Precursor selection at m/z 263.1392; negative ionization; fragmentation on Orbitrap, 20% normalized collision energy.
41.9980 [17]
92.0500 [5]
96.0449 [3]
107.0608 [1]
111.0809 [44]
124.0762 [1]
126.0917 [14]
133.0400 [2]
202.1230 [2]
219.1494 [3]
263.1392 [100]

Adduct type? [M-H]-. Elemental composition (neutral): C14H20N2O3. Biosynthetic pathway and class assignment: Amino acids and Peptides; Small peptides. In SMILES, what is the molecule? O=C(CCCCCCC(=O)Nc1ccccc1)NO. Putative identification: Vorinostat. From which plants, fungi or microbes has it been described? Humicola fuscoatra.
